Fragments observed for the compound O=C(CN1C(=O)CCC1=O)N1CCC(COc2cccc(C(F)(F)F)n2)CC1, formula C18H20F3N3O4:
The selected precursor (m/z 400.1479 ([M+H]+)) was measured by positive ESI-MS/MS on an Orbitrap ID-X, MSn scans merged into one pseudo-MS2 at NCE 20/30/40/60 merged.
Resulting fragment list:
41.0386	5	C3H5+
55.0178	5	C3H3O+
69.0697	4	C5H9+
70.0650	4	C4H8N+
81.0696	3	C6H9+
84.0442	8	C4H6NO+
98.0962	100	C6H12N+
112.0390	9	C5H6NO2+
140.0339	3	C6H6NO3+
174.0160	3	C7H3F3NO+
237.1233	18	C12H17N2O3+
400.1475	5	C18H21F3N3O4+
